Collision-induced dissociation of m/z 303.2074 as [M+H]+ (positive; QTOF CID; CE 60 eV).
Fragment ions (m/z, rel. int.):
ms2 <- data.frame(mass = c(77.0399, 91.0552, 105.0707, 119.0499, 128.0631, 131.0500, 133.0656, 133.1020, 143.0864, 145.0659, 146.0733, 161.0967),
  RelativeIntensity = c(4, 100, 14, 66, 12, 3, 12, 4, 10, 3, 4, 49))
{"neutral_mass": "302.1994", "precursor_ion": "C18H27N2O2+", "fragments": "161.0967 C11H13O+; 119.0499 C8H7O+; 91.0552 C7H7+", "diagnostic_ions": "91.0552 = benzyl/tropylium; 77.0399 = phenyl", "formula": "C18H26N2O2", "rdbe": "7", "groups": "amide; tertiary amine; benzene ring; piperidine", "smiles": "CC(=O)NC1CCCN(Cc2ccc3c(c2)CC(C)(C)O3)C1"}
